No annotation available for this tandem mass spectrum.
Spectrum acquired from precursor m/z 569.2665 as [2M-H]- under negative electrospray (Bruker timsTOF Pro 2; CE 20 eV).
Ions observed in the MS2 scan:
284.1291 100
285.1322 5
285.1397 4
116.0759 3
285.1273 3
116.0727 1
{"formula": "C17H19NO3", "smiles": "CC(C)C(NC(=O)Cc1cccc2ccccc12)C(=O)O"}
